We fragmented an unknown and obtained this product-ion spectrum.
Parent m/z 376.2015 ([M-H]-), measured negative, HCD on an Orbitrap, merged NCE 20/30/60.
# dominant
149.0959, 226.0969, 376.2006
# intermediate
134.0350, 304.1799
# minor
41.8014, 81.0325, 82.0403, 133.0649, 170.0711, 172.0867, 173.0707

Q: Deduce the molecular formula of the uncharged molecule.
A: C23H27N3O2
Q: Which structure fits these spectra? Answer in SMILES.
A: Cc1ccc(C(C)C)c(OC(C)C(=O)Nc2ccnn2Cc2ccccc2)c1
